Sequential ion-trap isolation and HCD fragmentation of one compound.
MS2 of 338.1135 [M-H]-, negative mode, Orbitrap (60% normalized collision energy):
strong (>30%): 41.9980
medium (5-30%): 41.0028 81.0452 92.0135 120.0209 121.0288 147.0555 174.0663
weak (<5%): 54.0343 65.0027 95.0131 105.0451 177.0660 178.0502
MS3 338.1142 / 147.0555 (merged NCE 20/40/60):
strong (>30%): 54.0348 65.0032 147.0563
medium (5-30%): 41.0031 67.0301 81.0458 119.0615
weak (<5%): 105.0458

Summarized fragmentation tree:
C18H16N3O4-, minus C10H9NO3 gives C8H7N2O-
Q: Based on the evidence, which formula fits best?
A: C18H17N3O4
Q: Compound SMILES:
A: COC(=O)c1ccc(C(=O)NCc2ccc(-c3ccnn3C)o2)cc1
